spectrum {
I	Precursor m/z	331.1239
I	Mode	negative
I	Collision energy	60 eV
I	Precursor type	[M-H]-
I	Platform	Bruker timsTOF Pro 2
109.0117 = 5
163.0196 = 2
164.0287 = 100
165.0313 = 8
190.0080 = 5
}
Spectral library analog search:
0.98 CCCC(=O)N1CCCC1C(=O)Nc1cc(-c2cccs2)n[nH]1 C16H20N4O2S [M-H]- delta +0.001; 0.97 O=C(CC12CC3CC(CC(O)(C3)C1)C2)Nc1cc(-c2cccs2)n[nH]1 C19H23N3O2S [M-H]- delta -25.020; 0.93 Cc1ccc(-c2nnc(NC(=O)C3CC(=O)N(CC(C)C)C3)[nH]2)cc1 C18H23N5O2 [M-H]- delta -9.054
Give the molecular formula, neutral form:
C16H20N4O2S
Note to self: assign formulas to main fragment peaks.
190.0080 C8H4N3OS-, 164.0287 C7H6N3S-
Loss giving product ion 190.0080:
C8H15NO
Output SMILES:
CCC(=O)N1CCCCC1C(=O)Nc1cc(-c2cccs2)n[nH]1
What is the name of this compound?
1-propanoyl-N-[3-(thiophen-2-yl)-1H-pyrazol-5-yl]piperidine-2-carboxamide
